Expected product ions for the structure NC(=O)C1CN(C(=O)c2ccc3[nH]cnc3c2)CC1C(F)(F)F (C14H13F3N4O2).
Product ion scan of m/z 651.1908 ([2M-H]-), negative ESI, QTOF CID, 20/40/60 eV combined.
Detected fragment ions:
**Abundant (30-100%)** 305.0855 [C14H11F2N4O2-] 325.0914 [C14H12F3N4O2-]
**Less abundant (5-30%)** 262.0794 [C13H10F2N3O-]
Collision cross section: 240.2
